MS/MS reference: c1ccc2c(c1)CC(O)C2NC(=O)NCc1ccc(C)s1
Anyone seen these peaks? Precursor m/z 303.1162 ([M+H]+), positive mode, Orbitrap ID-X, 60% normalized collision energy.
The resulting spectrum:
above 30% of base peak | 105.0695 [C8H9+],111.0259 [C6H7S+],133.0644 [C9H9O+]
5-30% | 55.0176 [C3H3O+],79.0539 [C6H7+],91.0539 [C7H7+],95.0488,103.0538 [C8H7+],115.0539 [C9H7+]
below 5% | 67.0539,78.0461 [C6H6+]
